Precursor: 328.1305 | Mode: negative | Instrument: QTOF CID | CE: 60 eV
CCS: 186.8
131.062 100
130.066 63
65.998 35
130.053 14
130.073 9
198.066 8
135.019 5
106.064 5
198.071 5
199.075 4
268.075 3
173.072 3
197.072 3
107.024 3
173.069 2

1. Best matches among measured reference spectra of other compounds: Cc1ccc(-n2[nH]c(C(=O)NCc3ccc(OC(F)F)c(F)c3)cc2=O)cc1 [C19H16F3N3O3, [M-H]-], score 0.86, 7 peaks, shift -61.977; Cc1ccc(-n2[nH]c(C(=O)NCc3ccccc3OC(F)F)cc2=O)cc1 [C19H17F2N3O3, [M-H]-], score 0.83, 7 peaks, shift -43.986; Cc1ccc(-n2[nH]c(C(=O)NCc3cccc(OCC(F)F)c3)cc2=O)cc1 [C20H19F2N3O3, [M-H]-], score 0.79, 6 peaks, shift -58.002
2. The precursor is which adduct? [M-H]-
3. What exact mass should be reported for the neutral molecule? 329.1376
4. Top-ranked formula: C17H19N3O4
5. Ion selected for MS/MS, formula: C17H18N3O4-
6. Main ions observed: 131.062 C8H7N2-, 130.053 C5H8NO3-, 65.998 C3NO-
7. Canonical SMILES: COC(=O)C1(NC(=O)c2cc(=O)n(-c3ccc(C)cc3)[nH]2)CCC1
8. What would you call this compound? methyl 1-[1-(4-methylphenyl)-5-oxo-2,5-dihydro-1H-pyrazole-3-amido]cyclobutane-1-carboxylate
